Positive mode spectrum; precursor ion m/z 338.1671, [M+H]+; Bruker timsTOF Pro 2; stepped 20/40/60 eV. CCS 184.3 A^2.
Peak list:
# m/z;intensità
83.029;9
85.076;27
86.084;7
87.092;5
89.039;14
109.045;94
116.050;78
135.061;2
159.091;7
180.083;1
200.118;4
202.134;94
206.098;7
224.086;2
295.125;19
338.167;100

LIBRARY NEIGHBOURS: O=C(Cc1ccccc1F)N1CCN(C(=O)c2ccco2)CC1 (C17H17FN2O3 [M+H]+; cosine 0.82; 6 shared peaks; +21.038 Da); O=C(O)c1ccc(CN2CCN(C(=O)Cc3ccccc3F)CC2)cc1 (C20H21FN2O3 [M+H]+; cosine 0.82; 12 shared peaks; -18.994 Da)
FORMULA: C20H20FN3O
PRECURSOR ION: C20H21FN3O+
SMILES: c1cc(F)cc(CC(=O)N2CCN(Cc3ccc(C#N)cc3)CC2)c1
NAME: 4-({4-[2-(3-fluorophenyl)acetyl]piperazin-1-yl}methyl)benzonitrile
